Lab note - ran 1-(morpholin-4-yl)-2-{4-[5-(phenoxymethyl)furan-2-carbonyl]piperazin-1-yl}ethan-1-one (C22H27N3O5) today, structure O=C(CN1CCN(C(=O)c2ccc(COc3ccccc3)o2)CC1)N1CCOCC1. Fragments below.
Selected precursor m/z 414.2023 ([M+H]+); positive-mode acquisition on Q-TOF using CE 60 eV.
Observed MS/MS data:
80.0259 28; 94.0418 29; 97.0764 24 "C5H9N2+"; 108.0208 84; 145.0649 22 "C10H9O+"; 151.0631 100 "C8H9NO2+"; 177.0786 31 "C10H11NO2+"; 206.1053 44 "C11H14N2O2+"
Collision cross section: 201.0
